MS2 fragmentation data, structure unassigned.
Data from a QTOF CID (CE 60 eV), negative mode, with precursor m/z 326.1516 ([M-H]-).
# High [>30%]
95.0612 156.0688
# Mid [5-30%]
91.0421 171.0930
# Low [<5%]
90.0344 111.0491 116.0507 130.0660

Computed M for [M-H]-: 326.1516 + 1.0073 = 327.1589
Mass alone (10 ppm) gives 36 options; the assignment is C18H21N3O3, error +1.8 ppm, RDBE 10.
With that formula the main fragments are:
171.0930 C11H11N2-, loss of C7H9NO3
95.0612 C5H7N2-, loss of C13H13NO3
90.0344 C6H4N-, loss of C12H16N2O3
Matched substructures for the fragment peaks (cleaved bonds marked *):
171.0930 *c1ccc(-n2nc(C)cc2C)cc1
95.0612 *n1nc(C)cc1C
Our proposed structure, Cc1cc(C)n(-c2ccc(C(=O)NC3CCC(C(=O)O)C3)cc2)n1, matches the formula C18H21N3O3.
